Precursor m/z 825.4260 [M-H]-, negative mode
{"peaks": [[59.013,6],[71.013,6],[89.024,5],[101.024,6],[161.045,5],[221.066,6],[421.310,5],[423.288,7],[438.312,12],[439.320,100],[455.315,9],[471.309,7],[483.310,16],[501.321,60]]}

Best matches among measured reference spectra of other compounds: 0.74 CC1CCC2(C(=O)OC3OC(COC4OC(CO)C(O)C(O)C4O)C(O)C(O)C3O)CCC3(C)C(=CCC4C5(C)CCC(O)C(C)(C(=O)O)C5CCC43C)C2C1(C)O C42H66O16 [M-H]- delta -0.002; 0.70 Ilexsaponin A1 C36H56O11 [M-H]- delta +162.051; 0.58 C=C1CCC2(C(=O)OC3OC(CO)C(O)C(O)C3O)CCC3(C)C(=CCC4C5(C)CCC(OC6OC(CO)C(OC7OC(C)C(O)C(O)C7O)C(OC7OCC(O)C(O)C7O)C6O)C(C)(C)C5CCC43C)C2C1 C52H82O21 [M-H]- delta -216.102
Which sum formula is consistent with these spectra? C42H66O16
Diagnostic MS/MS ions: 59.013 = acetate or sugar cross-ring ion
Note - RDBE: 10
Class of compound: Prenol lipids / Triterpenoids
Predicted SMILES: CC1(C)CCC2(C(=O)OC3OC(COC4OC(CO)C(O)C(O)C4O)C(O)C(O)C3O)CCC3(C)C(=CCC4C5(C)CCC(O)C(C)(C(=O)O)C5CCC43C)C2C1O
Instrument: Orbitrap ID-X
Which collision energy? 45% (normalized)
